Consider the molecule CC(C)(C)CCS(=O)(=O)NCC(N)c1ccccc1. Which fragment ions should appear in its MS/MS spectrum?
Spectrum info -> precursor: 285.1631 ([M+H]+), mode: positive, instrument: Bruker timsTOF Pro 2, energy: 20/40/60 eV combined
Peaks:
91.055: 16 "C7H7+"
103.055: 21 "C8H7+"
118.066: 27 "C8H8N+"
119.074: 31 "C8H9N+"
120.082: 100 "C8H10N+"
204.175: 7
268.137: 97 "C14H22NO2S+"
270.134: 8
Ion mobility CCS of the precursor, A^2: 176.6
